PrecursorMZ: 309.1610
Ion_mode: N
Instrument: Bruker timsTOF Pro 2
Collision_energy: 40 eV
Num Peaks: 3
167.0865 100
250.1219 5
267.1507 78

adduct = [M-H]-
neutral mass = 310.1681
candidate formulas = C19H22N2O2 (+0.5 ppm), C11H26N4O4S (+2.6 ppm), C13H27ClN2O4 (+7.5 ppm); 27 CHNOPSFCl formulas within 10 ppm
formula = C19H22N2O2
groups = amide, benzene ring
smiles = CC(=O)NC(C)C(=O)NCc1cccc(-c2cccc(C)c2)c1
